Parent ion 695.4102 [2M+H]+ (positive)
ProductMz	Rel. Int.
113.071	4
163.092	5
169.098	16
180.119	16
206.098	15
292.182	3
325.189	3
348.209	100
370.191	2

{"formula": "C19H26FN3O2", "fragments": "292.182 C16H23FN3O+; 206.098 C12H13FNO+; 180.119 C11H15FN+; 163.092 C11H12F+; 113.071 C5H9N2O+", "smiles": "N1(C(=O)NC2CCN(C(=O)CC)C2)CCC(c2cccc(F)c2)CC1", "instrument": "Bruker timsTOF Pro 2", "collision_energy": "stepped 20/40/60 eV", "ccs": "258.4"}
